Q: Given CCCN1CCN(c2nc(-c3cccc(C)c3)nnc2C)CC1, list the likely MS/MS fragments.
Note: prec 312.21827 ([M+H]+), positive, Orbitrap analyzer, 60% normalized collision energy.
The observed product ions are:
42.03383 12 C2H4N+
44.04947 31 C2H6N+
56.04942 15 C3H6N+
69.04460 21
70.06500 14 C4H8N+
72.08067 6 C4H10N+
81.04459 35 C4H5N2+
82.03984 100
83.06025 8 C4H7N2+
84.06809 8 C4H8N2+
86.09630 35 C5H12N+
98.09636 8 C6H12N+
110.07116 29
118.06505 53
127.12287 9 C7H15N2+
156.08068 18
159.09154 6
186.10257 49 C11H12N3+
200.11822 38
227.12921 73 C13H15N4+
